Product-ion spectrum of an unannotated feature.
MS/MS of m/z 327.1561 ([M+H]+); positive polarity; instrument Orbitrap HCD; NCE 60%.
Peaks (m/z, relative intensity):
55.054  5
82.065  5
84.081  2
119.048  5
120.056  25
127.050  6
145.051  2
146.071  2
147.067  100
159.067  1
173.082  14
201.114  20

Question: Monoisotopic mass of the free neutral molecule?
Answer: 326.1491
Question: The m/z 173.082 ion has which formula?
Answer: C9H9N4+
Question: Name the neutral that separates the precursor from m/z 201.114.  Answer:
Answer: C5H6N2O2
Question: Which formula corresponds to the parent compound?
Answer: C16H18N6O2
Question: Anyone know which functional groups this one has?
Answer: methoxy, aniline nitrogen, piperidine, imidazole, pyrimidine
Question: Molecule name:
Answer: 2-[(1-{imidazo[1,2-b]pyridazin-6-yl}piperidin-4-yl)oxy]-5-methoxypyrimidine
Question: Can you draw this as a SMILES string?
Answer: COc1cnc(OC2CCN(c3ccc4nccn4n3)CC2)nc1
